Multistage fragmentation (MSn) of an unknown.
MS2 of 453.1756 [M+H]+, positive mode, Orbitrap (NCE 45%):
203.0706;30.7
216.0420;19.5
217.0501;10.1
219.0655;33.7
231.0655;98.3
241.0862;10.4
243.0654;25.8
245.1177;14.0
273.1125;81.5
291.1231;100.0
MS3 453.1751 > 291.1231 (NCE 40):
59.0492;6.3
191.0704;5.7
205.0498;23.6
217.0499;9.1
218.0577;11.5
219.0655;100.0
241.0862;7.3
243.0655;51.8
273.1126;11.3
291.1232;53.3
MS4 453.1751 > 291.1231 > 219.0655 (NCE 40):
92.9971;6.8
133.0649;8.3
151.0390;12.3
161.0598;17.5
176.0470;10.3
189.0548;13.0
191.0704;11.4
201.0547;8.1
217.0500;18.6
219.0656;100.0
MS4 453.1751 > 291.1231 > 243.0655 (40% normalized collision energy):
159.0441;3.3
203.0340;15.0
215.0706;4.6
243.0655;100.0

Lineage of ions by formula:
C22H29O10+ -(C6H10O5)-> C16H19O5+ -(C4H8O)-> C12H11O4+
C22H29O10+ -(C6H10O5)-> C16H19O5+ -(C2H8O)-> C14H11O4+
Q: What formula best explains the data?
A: C22H28O10
Q: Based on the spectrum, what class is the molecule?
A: Benzopyrans / 1-benzopyrans
Q: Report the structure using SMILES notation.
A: COc1c2c(cc3oc(C)cc(=O)c13)OC(C(C)(C)OC1OC(CO)C(O)C(O)C1O)C2
Q: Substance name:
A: 5-O-Methylvisammioside
